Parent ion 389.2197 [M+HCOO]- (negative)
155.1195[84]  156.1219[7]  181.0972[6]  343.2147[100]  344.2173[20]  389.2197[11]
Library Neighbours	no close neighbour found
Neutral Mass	344.2212
Formula	C19H28N4O2
Neutral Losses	CH2O2 (formic acid from the adduct) to 343.2147
Groups	amide; aniline nitrogen; urea; benzene ring; pyrrolidine
Smiles	O=C(NCCNC(=O)C1CCCC1)NC1CCN(c2ccccc2)C1
Instrument	Bruker timsTOF Pro 2
Collision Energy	20/40/60 eV combined
Ccs	204.9
